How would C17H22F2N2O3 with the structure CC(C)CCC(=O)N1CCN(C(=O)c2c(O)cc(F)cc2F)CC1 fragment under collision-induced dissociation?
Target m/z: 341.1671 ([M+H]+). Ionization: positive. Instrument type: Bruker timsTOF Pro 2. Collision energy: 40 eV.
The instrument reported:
<moz>79.0549 81.0711 87.0925 101.0195 157.0098 185.1657 243.0945</moz>
<height>2 16 98 3 100 5 3</height>
<label>"" "C6H9+" "C4H11N2+" "C5H3F2+" "C7H3F2O2+" "C10H21N2O+" "C11H13F2N2O2+"</label>
